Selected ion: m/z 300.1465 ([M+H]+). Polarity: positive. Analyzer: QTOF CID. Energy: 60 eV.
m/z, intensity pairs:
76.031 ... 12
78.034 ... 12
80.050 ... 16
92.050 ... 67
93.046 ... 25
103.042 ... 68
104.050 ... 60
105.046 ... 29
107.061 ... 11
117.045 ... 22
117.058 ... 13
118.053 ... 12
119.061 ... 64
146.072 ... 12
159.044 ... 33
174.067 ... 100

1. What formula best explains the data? C15H17N5O2
2. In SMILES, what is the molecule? Cc1cc(CN(C)C(=O)c2cnn(C)c2-n2cccc2)no1
